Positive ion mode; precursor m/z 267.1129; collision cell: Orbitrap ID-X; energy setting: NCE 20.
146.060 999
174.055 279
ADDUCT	[M+H]+
FORMULA	C16H14N2O2
GROUPS	amide; lactam; benzene ring
SMILES	O=C(CN1Cc2ccccc2C1=O)Nc1ccccc1
